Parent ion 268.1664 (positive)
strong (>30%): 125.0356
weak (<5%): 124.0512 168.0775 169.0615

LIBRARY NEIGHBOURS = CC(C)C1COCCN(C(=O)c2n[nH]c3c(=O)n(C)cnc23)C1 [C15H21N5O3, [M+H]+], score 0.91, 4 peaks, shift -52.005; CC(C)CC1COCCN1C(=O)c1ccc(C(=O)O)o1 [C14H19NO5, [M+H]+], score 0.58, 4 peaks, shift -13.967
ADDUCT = [M+H]+
NEUTRAL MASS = 267.1583
CANDIDATE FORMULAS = C13H21N3O3 (+3.1 ppm), C11H23F2N3S (+3.9 ppm), C11H18FN7 (-6.2 ppm), C7H22N7O2P (+7.0 ppm); 11 CHNOPSFCl formulas within 10 ppm
FORMULA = C13H21N3O3
SMILES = Cn1nc(C(=O)N2CCOC(C(C)(C)C)C2)cc1O
INSTRUMENT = Bruker timsTOF Pro 2
COLLISION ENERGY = 40 eV
